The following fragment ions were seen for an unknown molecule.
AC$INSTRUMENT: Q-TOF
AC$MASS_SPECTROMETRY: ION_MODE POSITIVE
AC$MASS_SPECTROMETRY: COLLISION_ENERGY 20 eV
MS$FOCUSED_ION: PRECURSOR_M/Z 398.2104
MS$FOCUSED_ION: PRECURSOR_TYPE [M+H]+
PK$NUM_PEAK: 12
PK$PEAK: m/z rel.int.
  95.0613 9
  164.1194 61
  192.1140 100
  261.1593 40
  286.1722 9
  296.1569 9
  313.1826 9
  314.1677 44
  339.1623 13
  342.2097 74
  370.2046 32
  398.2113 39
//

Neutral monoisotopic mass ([M+H]+): 398.2104 - 1.0073 = 397.2031 Da
formula_candidates=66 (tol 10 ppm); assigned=C20H24FN7O; error=+1.2 ppm; rdbe=12
Identify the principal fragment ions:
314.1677 C18H21FN3O+, loss of C2H4N4
296.1569 C18H19FN3+, loss of C2H6N4O
286.1722 C17H21FN3+, loss of C3H4N4O
192.1140 C10H14N3O+, loss of C10H11FN4
Substructure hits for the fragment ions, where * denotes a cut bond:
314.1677 *C(Cc1ccc(F)cc1)C(=O)N1CCC(Cc2cnn(C)c2)C1
192.1140 *C(=O)N1CCC(Cc2cnn(C)c2)C1
Best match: Cc1nnnn1C(Cc1ccc(F)cc1)C(=O)N1CCC(Cc2cnn(C)c2)C1 [C20H24FN7O]
